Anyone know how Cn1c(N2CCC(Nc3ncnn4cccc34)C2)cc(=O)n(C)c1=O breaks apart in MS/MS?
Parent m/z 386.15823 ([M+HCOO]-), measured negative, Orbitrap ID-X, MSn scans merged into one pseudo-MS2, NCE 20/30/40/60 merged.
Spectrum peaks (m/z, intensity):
large | 91.02998 [C5H3N2-]	133.05188 [C6H5N4-]	340.15304 [C16H18N7O2-]
medium | 50.00349	173.08456
